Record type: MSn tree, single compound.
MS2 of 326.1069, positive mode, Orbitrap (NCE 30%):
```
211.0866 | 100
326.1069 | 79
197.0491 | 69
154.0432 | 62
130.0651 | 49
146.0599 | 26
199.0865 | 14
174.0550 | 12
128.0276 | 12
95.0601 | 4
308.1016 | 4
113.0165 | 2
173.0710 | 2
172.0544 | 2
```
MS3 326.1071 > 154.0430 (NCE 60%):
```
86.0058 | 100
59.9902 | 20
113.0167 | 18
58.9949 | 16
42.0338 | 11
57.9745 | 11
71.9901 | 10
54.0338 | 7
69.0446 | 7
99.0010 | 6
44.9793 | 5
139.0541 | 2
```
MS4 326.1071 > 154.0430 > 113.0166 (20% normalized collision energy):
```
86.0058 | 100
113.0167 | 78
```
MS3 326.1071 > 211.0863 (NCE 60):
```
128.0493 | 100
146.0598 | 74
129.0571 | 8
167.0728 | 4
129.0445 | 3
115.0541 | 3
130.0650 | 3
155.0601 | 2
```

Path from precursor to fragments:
C16H16N5OS+ -(C10H8N2O)-> C6H8N3S+ -(C2H3N)-> C4H5N2S+
C16H16N5OS+ -(C3H5N3S)-> C13H11N2O+
Precursor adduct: [M+H]+. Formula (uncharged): C16H15N5OS. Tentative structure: Cc1nnc(N2CC(NC(=O)c3ccc4ccccc4n3)C2)s1.
